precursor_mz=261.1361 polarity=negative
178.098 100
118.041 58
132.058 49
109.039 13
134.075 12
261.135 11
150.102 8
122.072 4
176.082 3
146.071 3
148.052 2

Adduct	[M-H]-
Formula	C13H18N4O2
Fragments	178.098 C9H12N3O-, 176.082 C9H10N3O-, 150.102 C8H12N3-, 122.072 C6H8N3-, 118.041 C6H4N3-
Groups	urea; pyridine; morpholine
Smiles	O1CCN(c2ncccc2NC(=O)NC2CC2)CC1
Instrument	Bruker timsTOF Pro 2
Collision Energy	20 eV
Ccs	162.9
